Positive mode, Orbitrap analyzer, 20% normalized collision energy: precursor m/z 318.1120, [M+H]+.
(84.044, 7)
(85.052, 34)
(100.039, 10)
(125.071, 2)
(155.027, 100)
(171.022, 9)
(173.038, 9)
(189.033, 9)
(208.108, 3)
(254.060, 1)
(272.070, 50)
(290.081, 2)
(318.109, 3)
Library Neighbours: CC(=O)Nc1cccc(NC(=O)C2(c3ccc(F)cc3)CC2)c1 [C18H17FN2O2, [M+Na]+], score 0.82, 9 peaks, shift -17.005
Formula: C12H19N3O5S
Smiles: CCOC(=O)c1cn(CC)nc1S(=O)(=O)N1CCOCC1
Name: ethyl 1-ethyl-3-(morpholin-4-ylsulfonyl)-1H-pyrazole-4-carboxylate
